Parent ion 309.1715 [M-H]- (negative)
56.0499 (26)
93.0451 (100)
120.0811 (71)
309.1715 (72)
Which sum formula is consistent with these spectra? C18H22N4O
Note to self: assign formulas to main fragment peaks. 56.0499 C3H6N-
Predicted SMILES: Cc1ccc(NC(=O)N(C)C2CN(c3ccccn3)C2)cc1C
MS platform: Orbitrap ID-X
Collision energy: NCE 30%
